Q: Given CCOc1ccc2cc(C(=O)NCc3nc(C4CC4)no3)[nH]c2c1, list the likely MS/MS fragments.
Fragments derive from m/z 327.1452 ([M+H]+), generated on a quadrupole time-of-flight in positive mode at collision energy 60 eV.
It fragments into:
105.0336 / 1.000 | 132.0446 / 0.466 [C8H6NO+] | 133.0654 / 0.033 | 160.0396 / 0.236 [C9H6NO2+] | 160.0754 / 0.047 [C10H10NO+] | 188.0708 / 0.028 [C11H10NO2+]
CCS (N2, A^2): 255.3
